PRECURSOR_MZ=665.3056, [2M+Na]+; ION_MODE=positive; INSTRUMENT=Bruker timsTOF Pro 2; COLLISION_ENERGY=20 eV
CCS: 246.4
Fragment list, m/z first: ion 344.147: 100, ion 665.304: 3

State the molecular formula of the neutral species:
C17H23NO5
Key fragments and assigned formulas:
344.147 C17H23NNaO5+
